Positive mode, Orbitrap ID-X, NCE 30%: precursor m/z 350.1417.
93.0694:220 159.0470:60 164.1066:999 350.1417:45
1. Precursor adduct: [M+H]+
2. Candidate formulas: C18H23NO4S (-1.0 ppm), C8H19ClF3N9O (-2.6 ppm), C12H26Cl2FN3O3 (+2.6 ppm); 33 CHNOPSFCl formulas within 5 ppm
3. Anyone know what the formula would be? C18H23NO4S
4. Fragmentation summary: 164.1066 C10H14NO+, 159.0470 C7H11O2S+, 93.0694 C7H9+
5. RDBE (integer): 8
6. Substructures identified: amide; sulfone; methoxy; benzene ring
7. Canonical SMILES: COc1cccc2c1CCN(C(=O)C1CC13CCS(=O)(=O)CC3)C2
